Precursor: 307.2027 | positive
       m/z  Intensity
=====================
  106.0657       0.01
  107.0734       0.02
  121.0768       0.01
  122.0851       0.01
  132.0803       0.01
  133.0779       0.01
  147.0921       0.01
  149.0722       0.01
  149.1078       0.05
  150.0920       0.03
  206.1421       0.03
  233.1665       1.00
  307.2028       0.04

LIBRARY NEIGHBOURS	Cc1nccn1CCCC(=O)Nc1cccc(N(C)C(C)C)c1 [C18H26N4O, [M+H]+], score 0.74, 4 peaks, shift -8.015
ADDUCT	[M+H]+
FORMULA	C17H26N2O3
RDBE	6
SMILES	c1(NC(C)C(=O)OCC)ccc(C)c(NC(=O)C(C)(C)C)c1
NAME	ethyl 2-{[3-(2,2-dimethylpropanamido)-4-methylphenyl]amino}propanoate
INSTRUMENT	Bruker timsTOF Pro 2
COLLISION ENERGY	20/40/60 eV combined
CCS	181.8
